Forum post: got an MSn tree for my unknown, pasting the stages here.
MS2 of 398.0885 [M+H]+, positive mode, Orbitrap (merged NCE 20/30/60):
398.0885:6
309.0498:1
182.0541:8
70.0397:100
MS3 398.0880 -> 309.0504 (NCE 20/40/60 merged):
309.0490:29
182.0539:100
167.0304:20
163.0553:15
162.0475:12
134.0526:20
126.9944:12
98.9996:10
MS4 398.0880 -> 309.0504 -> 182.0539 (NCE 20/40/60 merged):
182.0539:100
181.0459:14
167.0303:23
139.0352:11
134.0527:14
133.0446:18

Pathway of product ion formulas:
C18H16ClF3N3O2+ -(C2H4FN3)-> C16H12ClF2O2+ -(C6H4ClO)-> C10H8F2O+
FORMULA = C18H15ClF3N3O2
SMILES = CC(O)(Cn1cncn1)c1ccc(Oc2ccc(Cl)cc2)cc1C(F)(F)F
NAME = Mefentrifluconazole
